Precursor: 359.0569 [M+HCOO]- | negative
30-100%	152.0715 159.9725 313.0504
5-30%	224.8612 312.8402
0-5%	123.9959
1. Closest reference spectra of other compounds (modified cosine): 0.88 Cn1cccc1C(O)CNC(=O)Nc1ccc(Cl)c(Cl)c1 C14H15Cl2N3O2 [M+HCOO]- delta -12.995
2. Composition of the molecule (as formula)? C14H16Cl2N2O2
3. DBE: 7
4. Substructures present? amide; benzene ring; aryl chloride
5. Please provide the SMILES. Clc1cc(NC(=O)C2CCCCC2C(N)=O)ccc1Cl
6. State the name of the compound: Lu AF21934
7. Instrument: Orbitrap ID-X
8. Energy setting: stepped or merged NCE 15/20/60
